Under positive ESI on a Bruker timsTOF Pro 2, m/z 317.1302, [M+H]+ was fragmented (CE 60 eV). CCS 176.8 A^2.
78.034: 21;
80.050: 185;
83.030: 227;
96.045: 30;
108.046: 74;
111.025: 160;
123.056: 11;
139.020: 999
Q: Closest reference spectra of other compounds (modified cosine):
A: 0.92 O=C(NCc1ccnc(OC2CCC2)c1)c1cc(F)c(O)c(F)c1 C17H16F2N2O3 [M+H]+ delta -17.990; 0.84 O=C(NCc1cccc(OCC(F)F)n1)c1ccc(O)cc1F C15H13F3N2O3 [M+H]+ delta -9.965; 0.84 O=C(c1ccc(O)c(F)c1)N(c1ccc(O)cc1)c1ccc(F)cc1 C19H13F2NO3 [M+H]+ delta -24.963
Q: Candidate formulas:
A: C19H21ClO2 (-0.3 ppm), C9H19ClF2N6O2 (+1.0 ppm), C17H17FN2O3 (+1.9 ppm), C11H19F3N2O5 (-5.3 ppm); 52 CHNOPSFCl formulas within 10 ppm
Q: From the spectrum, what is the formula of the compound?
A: C17H17FN2O3
Q: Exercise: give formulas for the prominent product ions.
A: 139.020 C7H4FO2+, 111.025 C6H4FO+, 83.030 C5H4F+
Q: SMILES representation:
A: O=C(NCc1ccnc(OCC2CC2)c1)c1ccc(O)cc1F
